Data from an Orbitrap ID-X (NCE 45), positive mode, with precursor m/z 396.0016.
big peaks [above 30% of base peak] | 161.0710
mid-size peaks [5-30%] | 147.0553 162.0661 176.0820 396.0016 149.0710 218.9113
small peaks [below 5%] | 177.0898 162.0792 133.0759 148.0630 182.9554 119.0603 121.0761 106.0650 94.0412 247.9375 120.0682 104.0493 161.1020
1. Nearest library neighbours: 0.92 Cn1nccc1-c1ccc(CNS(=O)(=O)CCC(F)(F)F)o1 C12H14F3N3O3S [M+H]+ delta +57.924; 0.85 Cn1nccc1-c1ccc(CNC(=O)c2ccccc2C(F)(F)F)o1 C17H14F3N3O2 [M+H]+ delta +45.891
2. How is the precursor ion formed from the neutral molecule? [M+H]+
3. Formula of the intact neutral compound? C15H14BrN3O3S
4. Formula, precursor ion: C15H15BrN3O3S+
5. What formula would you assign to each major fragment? 218.9113 C6H4BrO2S+, 176.0820 C9H10N3O+, 162.0792 C9H10N2O+, 162.0661 C8H8N3O+, 161.0710 C9H9N2O+, 149.0710 C8H9N2O+, 147.0553 C8H7N2O+
6. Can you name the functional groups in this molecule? sulfonamide; benzene ring; furan; pyrazole; aryl bromide
7. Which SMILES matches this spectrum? Brc1ccccc1S(=O)(=O)NCc1ccc(-c2ccnn2C)o1
